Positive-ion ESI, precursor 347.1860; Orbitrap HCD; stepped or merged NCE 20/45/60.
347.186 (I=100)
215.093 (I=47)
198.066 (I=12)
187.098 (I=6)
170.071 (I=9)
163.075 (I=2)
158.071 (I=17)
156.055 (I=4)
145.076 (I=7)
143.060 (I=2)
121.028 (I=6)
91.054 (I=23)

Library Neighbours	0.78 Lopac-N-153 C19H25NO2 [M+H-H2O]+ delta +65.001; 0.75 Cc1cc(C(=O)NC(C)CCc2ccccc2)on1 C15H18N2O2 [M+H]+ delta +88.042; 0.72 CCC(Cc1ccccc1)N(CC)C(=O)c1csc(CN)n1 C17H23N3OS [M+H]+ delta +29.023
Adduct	[M+H]+
Candidate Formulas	C11H28FN4O5P (+1.7 ppm), C21H22N4O (-1.8 ppm), C20H26O5 (+2.0 ppm), C10H27FN6O4S (-3.3 ppm); 21 CHNOPSFCl formulas within 5 ppm
Formula	C21H22N4O
Groups	benzene ring, imidazole
Smiles	CC(CCc1ccccc1)N1CC(O)=C(c2nc3ccccc3[nH]2)C1=N
